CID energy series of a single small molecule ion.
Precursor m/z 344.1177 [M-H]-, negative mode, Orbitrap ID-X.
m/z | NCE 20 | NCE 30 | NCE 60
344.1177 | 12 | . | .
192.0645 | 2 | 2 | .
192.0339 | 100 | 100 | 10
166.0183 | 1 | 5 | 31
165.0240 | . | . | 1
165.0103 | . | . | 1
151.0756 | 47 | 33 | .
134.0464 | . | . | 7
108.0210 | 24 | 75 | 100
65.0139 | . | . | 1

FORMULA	C16H19N5O2S
CLASS	Organoheterocyclic compounds > Imidazopyrimidines > Purines and purine derivatives
SMILES	CCCOc1ccc(OCCSc2nc3ncnc(N)c3[nH]2)cc1
